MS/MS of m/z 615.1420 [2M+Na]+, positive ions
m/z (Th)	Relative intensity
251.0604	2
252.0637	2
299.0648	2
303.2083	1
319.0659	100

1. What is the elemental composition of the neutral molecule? C14H11F3N2O2
2. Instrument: Bruker timsTOF Pro 2
3. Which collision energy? 40 eV
4. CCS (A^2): 238.3
